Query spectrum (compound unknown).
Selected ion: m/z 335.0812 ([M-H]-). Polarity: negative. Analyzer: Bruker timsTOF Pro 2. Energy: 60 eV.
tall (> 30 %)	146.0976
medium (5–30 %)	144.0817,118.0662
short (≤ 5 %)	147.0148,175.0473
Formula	C14H16N4O4S
Smiles	Cn1nncc1S(=O)(=O)Nc1cc2c(cc1C(=O)O)CCCC2
Name	3-(1-methyl-1H-1,2,3-triazole-5-sulfonamido)-5,6,7,8-tetrahydronaphthalene-2-carboxylic acid
